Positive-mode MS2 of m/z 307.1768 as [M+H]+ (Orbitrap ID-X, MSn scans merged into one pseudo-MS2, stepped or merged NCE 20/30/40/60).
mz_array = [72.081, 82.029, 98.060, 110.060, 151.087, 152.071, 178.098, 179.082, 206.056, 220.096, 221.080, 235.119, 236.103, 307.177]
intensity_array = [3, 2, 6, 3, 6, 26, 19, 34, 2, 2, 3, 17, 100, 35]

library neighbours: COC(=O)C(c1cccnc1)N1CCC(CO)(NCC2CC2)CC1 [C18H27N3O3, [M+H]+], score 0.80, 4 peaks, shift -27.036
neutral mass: 306.1692
formula: C15H22N4O3
fragments: 235.119 C11H15N4O2+; 178.098 C9H12N3O+; 72.081 C4H10N+
smiles: CCc1cnc2c(c1NC(CC)CO)c(=O)n(C)c(=O)n2C
